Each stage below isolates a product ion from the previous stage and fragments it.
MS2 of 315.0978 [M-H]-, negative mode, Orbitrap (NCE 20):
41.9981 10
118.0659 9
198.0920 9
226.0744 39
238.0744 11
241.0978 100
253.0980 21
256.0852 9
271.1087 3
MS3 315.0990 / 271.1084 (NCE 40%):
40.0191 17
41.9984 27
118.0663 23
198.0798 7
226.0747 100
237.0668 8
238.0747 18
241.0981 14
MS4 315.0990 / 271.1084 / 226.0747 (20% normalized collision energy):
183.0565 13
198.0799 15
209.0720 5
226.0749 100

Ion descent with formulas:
C16H15N2O5-, minus CO2 gives C15H15N2O3-, minus C2H5O gives C13H10N2O2-
{"formula": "C16H16N2O5", "smiles": "C1Cc2onc(C(=O)NC(C)(C(=O)O)c3ccccc3)c2CO1"}
